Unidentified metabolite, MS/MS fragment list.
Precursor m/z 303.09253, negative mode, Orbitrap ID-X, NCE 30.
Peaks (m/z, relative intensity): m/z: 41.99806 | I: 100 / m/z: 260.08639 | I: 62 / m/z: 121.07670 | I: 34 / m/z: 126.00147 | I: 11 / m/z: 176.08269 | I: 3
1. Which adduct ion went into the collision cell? [M-H]-
2. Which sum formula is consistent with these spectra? C14H16N4O2S
3. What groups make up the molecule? amide; piperidine; thiophene; imidazole
4. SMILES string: NC(=O)c1ccc(C(=O)N2CCC(c3ncc[nH]3)CC2)s1
